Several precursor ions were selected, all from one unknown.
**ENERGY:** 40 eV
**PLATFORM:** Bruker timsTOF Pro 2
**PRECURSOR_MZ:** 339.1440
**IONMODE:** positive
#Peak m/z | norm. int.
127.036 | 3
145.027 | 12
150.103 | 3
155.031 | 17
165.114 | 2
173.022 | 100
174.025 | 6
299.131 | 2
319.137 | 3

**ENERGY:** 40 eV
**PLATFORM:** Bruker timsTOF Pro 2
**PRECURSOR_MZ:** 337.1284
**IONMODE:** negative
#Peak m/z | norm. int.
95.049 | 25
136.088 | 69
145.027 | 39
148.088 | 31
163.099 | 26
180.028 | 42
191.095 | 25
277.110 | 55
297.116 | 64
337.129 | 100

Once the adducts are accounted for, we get 338.1367 from 339.1440 as [M+H]+; 338.1357 from 337.1284 as [M-H]-.
Question: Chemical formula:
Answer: C16H17F3N4O
Question: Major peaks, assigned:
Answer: from the [M-H]- precursor, 297.116 C16H14FN4O-, 277.110 C16H13N4O-, 180.028 C9H4F2NO-, 145.027 C7H4F3-, 136.088 C7H10N3-
Question: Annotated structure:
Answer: Cc1nc(C2CCCN(C(=O)c3ccc(F)c(C(F)F)c3)C2)n[nH]1
